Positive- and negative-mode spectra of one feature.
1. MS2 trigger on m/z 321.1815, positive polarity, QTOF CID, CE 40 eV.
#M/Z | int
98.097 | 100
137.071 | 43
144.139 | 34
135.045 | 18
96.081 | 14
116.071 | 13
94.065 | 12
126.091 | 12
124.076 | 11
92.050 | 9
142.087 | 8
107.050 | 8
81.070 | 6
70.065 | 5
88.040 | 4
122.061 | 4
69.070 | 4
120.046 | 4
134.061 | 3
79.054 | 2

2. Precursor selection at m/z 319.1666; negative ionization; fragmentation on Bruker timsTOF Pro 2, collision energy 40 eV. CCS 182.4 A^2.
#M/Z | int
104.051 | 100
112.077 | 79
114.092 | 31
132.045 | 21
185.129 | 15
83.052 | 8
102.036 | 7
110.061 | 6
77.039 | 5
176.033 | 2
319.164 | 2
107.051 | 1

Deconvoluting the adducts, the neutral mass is 320.1742 from 321.1815 as [M+H]+, 320.1739 from 319.1666 as [M-H]-.
Top-ranked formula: C17H24N2O4
Annotate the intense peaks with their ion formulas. from the [M+H]+ precursor, 144.139 C8H18NO+; 137.071 C7H9N2O+; 135.045 C8H7O2+; 98.097 C6H12N+; 96.081 C6H10N+
What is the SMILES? CCOCC1CCCN(C(=O)NCc2ccc(C(=O)O)cc2)C1
